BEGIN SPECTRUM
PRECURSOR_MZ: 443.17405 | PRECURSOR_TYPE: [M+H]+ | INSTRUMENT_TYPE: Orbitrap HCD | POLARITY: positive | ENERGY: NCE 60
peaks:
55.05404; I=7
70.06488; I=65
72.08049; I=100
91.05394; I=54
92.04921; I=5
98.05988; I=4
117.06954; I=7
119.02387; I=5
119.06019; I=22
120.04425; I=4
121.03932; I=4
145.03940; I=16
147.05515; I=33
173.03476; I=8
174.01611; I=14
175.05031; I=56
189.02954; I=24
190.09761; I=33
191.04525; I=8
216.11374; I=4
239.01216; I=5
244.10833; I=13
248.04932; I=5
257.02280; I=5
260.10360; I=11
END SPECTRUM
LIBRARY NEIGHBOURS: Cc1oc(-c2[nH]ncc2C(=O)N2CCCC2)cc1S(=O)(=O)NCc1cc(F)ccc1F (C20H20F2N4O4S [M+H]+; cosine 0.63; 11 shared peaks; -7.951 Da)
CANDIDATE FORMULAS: C22H26N4O4S (-1.6 ppm), C19H32F2O5S2 (+1.9 ppm), C16H31ClF4N2O3S (-2.8 ppm); 112 CHNOPSFCl formulas within 5 ppm
FORMULA: C22H26N4O4S
FRAGMENTS: 175.05031 C9H7N2O2+, 147.05515 C8H7N2O+, 91.05394 C7H7+, 72.08049 C4H10N+, 70.06488 C4H8N+
GROUPS: amide, sulfonamide, benzene ring, pyrrolidine, furan, pyrazole
SMILES: Cc1oc(-c2[nH]ncc2C(=O)N2CCCC2)cc1S(=O)(=O)NCCCc1ccccc1
NAME: 2-METHYL-N-(3-PHENYLPROPYL)-5-[4-(PYRROLIDINE-1-CARBONYL)-1H-PYRAZOL-5-YL]FURAN-3-SULFONAMIDE
